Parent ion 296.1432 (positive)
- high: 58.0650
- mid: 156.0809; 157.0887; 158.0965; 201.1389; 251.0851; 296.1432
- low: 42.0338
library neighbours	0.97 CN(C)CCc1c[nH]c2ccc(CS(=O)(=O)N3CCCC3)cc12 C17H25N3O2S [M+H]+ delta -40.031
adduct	[M+H]+
candidate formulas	C14H18F5N (-0.1 ppm), C22H17N (-0.6 ppm), C14H21N3O2S (+1.6 ppm), C13H23ClFNO3 (+3.0 ppm), C13H26ClNO2S (-4.6 ppm); 13 CHNOPSFCl formulas within 5 ppm
formula	C14H21N3O2S
precursor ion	C14H22N3O2S+
class	Tryptamines and derivatives
name	sumatriptan
smiles	CNS(=O)(=O)Cc1ccc2[nH]cc(CCN(C)C)c2c1
instrument	Orbitrap ID-X
collision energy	NCE 20/30/60 merged
